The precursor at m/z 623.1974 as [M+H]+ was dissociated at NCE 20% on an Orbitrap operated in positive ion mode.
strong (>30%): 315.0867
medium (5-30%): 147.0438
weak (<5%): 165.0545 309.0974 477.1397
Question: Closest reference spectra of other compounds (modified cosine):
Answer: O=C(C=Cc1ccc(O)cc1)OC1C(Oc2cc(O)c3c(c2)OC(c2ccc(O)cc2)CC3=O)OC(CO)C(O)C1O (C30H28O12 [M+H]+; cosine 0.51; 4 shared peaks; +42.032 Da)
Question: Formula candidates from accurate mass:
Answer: C23H33ClF2N8O6S (+0.1 ppm), C29H34O15 (+0.6 ppm), C20H40ClFO18 (+2.3 ppm); 492 CHNOPSFCl formulas within 5 ppm
Question: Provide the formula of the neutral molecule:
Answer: C29H34O15
Question: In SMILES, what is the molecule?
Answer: COc1ccc(-c2cc(=O)c3c(O)c(OC)c(OC4OC(CO)C(O)C(O)C4OC4OC(C)C(O)C(O)C4O)cc3o2)cc1
